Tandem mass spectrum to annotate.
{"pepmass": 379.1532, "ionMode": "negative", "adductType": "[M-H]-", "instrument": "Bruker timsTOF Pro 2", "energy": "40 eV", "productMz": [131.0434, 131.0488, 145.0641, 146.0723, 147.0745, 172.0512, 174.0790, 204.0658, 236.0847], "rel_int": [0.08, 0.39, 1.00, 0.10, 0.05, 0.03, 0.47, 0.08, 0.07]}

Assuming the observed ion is [M-H]-, M is 379.1532 + 1.0073 = 380.1605 Da.
A 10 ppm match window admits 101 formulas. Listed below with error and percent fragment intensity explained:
C16H21FN6O4 -0.9 ppm, 100%
C19H20N6O3 +2.1 ppm, 100%
C16H27ClF2N4S -2.2 ppm, 100%
C17H22F2N6S +2.6 ppm, 100%
Rather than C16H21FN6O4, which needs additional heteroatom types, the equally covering C19H20N6O3 is selected (+2.1 ppm, RDBE 13).
Fragment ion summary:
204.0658 C11H10NO3-, loss of C8H9N5
174.0790 C8H8N5-, loss of C11H11NO3
Explained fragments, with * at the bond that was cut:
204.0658 *C(=O)c1ccccc1OCC(=O)N(C)C
174.0790 *Nc1cccc(-n2nnnc2C)c1
The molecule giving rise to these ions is Cc1nnnn1-c1cccc(NC(=O)c2ccccc2OCC(=O)N(C)C)c1 (C19H20N6O3).
